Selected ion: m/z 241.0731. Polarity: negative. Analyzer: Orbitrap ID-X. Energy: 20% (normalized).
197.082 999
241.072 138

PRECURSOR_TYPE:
[M-H]-
Determine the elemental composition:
C12H10N4O2
MS2 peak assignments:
197.082 C11H9N4-
Propose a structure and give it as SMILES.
Cn1cc(-c2cn3ccc(C(=O)O)cc3n2)cn1
